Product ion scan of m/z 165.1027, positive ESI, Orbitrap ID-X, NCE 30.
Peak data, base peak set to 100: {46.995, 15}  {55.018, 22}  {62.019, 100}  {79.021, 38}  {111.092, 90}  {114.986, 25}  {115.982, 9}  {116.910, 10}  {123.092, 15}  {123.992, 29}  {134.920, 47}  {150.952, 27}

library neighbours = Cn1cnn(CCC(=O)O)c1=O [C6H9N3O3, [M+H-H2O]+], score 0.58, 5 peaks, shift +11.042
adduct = [M+H-H2O]+
formula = C9H14N2O2
precursor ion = C9H13N2O+
groups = carboxylic acid, pyrazole
smiles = Cc1nn(CCC(=O)O)c(C)c1C
